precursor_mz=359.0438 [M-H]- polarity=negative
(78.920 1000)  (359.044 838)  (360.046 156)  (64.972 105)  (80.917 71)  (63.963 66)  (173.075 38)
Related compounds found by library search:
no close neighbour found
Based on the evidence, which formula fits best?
C14H21BrN2O2S
Exercise: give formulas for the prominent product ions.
173.075 C7H13N2OS-; 78.920 Br-; 64.972 HO2S-; 63.963 O2S-
Substructures:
secondary amine; sulfonamide; benzene ring; piperidine; aryl bromide
Putative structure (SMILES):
C1(CCNS(=O)(=O)c2cccc(Br)c2C)CCCNC1
State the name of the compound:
3-bromo-2-methyl-N-[2-(piperidin-3-yl)ethyl]benzene-1-sulfonamide
Instrument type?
Bruker timsTOF Pro 2
CE:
40 eV
CCS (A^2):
173.8
